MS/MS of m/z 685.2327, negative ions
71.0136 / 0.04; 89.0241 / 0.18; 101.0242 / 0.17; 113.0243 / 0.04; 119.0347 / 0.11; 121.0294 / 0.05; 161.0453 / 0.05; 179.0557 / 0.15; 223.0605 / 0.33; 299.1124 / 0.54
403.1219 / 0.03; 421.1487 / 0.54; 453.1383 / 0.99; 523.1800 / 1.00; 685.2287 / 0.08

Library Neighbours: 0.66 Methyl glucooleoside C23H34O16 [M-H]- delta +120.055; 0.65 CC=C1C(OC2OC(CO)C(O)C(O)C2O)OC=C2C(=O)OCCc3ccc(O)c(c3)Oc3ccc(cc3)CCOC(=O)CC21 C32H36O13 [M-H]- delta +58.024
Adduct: [M-H]-
Formula: C31H42O17
Diagnostic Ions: 113.0243 = hexuronic-acid or hexose ring fragment
Rdbe: 11
Np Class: Terpenoids / Monoterpenoids / Secoiridoid monoterpenoids
Groups: ester; phenol; alcohol; methoxy; glycoside; benzene ring
Smiles: CC=C1C(OC2OC(CO)C(O)C(O)C2O)OC=C(C(=O)OC)C1CC(=O)OCC1OC(OCCc2ccc(O)cc2)C(O)C(O)C1O
Name: Nuezhenide
Reported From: Ligustrum lucidum, Ligustrum japonicum, Syringa vulgaris and others
Instrument: Orbitrap ID-X
Collision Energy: NCE 20%
